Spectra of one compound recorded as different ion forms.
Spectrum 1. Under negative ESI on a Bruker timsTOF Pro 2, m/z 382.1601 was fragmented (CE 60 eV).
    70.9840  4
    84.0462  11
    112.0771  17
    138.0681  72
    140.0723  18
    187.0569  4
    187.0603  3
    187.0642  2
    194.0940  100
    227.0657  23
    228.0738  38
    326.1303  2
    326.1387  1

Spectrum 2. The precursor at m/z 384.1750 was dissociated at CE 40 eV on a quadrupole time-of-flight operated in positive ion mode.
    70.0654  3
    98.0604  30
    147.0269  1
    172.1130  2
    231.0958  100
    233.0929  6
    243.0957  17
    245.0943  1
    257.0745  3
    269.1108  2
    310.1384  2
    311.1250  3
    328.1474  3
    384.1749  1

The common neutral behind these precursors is 383.1674 from 382.1601 as [M-H]-, 383.1677 from 384.1750 as [M+H]+.
Formula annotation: C21H25N3O2S. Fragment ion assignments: from the [M+H]+ precursor, 328.1474 C18H22N3OS+; 243.0957 C14H15N2S+; 231.0958 C13H15N2S+; 98.0604 C5H8NO+; 70.0654 C4H8N+. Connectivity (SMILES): CCC(=O)N1CCC(C(=O)Nc2nc(-c3ccc4c(c3)CCCC4)cs2)C1.
